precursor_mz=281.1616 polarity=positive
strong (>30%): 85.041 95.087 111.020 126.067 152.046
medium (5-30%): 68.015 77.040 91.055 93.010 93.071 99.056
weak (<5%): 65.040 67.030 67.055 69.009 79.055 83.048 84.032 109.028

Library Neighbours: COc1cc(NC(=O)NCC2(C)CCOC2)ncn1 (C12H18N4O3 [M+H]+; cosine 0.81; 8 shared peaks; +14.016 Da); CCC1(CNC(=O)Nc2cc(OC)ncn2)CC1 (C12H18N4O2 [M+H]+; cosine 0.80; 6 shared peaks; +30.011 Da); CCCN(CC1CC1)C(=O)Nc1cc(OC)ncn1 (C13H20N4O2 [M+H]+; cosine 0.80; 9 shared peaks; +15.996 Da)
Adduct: [M+H]+
Candidate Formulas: C10H21FN4O4 (-1.3 ppm), C13H20N4O3 (+2.8 ppm), C11H25N2O4P (-3.1 ppm), C11H17FN8 (-6.1 ppm); 12 CHNOPSFCl formulas within 10 ppm
Formula: C13H20N4O3
Smiles: COc1cc(NC(=O)NCC2(O)CCCCC2)ncn1
Instrument: Bruker timsTOF Pro 2
Collision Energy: 60 eV
Ccs: 166.7
